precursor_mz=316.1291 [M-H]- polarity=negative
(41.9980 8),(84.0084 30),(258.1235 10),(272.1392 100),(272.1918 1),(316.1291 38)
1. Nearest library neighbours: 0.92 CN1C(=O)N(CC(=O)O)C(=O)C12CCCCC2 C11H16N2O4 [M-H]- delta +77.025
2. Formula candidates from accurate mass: C14H21F2N3OS (-3.0 ppm), C16H19N3O4 (-3.7 ppm), C8H21ClFN7O3 (-4.6 ppm); 18 CHNOPSFCl formulas within 5 ppm
3. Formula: C16H19N3O4
4. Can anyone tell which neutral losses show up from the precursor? CO2 (carbon dioxide) to 272.1392
5. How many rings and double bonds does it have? 9
6. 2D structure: O=C(O)CN1C(=O)NC2(CCN(Cc3ccccc3)CC2)C1=O
7. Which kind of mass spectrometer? Orbitrap ID-X
8. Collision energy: NCE 30
